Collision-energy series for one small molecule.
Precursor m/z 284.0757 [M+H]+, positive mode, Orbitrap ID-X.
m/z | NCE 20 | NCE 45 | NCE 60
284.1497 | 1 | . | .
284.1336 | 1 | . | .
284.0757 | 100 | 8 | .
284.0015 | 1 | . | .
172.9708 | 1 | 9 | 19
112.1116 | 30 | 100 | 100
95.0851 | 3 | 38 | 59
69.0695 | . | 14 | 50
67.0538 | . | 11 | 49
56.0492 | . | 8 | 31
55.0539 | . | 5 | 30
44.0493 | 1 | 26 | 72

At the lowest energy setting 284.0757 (C12H19BrN3+) is the base peak; at the highest, 112.1116 (C7H14N+) is.
Question: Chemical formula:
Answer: C12H18BrN3
Question: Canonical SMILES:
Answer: CC1CCC(CNc2ccc(Br)cn2)NC1
Question: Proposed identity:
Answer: 5-Bromo-N-(((2S,5S)-5-methylpiperidin-2-yl)methyl)pyridin-2-amine
